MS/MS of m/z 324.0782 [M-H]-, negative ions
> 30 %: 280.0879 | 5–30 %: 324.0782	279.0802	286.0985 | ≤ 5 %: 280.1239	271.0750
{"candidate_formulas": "C7H18F3N5O2S2 (+0.2 ppm), C13H11N9S (-1.0 ppm), C20H11N3O2 (+1.1 ppm); 35 CHNOPSFCl formulas within 5 ppm", "formula": "C20H11N3O2", "fragments": "280.0879 C19H10N3-, 279.0802 C19H9N3-", "class": "Organoheterocyclic compounds > Indoles and derivatives", "np_class": "Alkaloids; Tryptophan alkaloids; Carbazole alkaloids", "smiles": "O=C1NC(=O)c2c1c1c3ccccc3[nH]c1c1[nH]c3ccccc3c21", "name": "arcyriaflavin a", "reported_from": "Lycogala epidendrum, Arcyria obvelata, Arcyria denudata", "instrument": "Orbitrap ID-X", "collision_energy": "NCE 60%"}
